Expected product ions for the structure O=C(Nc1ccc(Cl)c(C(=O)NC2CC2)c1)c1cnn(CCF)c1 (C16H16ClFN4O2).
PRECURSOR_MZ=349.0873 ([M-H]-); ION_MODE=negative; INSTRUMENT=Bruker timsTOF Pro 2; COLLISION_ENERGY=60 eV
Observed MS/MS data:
[moz 67.030; y 13; annotation C3H3N2- | moz 91.031; y 22; annotation C5H3N2- | moz 92.051; y 32; annotation C6H6N- | moz 93.046; y 80; annotation C5H5N2- | moz 113.051; y 17; annotation C5H6FN2- | moz 116.013; y 6; annotation C7H2NO- | moz 116.042; y 9 | moz 131.061; y 6 | moz 146.061; y 6; annotation C9H8NO- | moz 146.070; y 7 | moz 158.047; y 100 | moz 184.025; y 7]
Ion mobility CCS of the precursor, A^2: 191.6
